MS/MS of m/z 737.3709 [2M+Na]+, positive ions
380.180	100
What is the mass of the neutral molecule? 357.1913. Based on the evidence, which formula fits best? C17H23N7O2. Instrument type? Bruker timsTOF Pro 2. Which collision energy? 40 eV. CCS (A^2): 261.5.
